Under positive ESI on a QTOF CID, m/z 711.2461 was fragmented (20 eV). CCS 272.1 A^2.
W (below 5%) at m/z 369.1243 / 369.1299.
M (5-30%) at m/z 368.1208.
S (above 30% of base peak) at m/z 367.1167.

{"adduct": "[2M+Na]+", "formula": "C20H16N4O2", "fragments": "367.1167 C20H16N4NaO2+"}
